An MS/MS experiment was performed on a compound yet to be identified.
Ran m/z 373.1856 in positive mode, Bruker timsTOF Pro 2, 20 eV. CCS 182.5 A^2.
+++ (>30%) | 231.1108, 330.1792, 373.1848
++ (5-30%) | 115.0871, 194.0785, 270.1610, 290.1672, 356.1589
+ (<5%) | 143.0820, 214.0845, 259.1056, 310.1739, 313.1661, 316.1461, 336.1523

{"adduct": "[M+H]+", "neutral_mass": "372.1773", "formula": "C17H23F3N4O2", "rdbe": "7", "smiles": "C1(NC(=O)C(CCC)NC(N)=O)CCN(c2ccccc2C(F)(F)F)C1", "name": "(2R)-2-(carbamoylamino)-N-{1-[2-(trifluoromethyl)phenyl]pyrrolidin-3-yl}pentanamide"}
